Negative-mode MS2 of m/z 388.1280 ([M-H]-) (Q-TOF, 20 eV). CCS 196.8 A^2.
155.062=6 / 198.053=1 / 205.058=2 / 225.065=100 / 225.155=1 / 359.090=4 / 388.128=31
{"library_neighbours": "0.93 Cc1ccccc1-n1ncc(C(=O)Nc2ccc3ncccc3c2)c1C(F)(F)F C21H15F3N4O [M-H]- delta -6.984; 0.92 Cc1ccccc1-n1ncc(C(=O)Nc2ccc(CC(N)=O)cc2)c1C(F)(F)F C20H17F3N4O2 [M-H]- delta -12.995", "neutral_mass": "389.1351", "formula": "C20H18F3N3O2", "fragments": "359.090 C18H12F3N3O2-, 225.065 C11H8F3N2-, 155.062 C10H7N2-", "smiles": "CCOc1ccc(NC(=O)c2cnn(-c3ccccc3C)c2C(F)(F)F)cc1", "name": "N-(4-ethoxyphenyl)-1-(2-methylphenyl)-5-(trifluoromethyl)-1H-pyrazole-4-carboxamide"}
